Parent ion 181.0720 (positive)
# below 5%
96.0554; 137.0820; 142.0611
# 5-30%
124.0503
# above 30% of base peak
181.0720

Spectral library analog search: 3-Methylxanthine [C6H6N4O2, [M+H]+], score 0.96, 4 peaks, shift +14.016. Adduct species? [M+H]+. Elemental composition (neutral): C7H8N4O2. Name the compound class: Imidazopyrimidines / Purines and purine derivatives. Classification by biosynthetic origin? Alkaloids / Pseudoalkaloids / Purine alkaloids. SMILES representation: n1(C)c(=O)c2[nH]cnc2n(C)c1=O. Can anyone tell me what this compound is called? theophylline. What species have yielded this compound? Paullinia cupana, Ilex paraguariensis, Theobroma cacao, Camellia sinensis and others. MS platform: Orbitrap ID-X. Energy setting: 20% (normalized).
